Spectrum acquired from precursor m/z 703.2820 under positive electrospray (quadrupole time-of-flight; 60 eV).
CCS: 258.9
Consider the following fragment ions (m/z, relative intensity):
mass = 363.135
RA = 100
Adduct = [2M+Na]+
Neutral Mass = 340.1457
Formula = C16H24N2O4S
Rdbe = 6
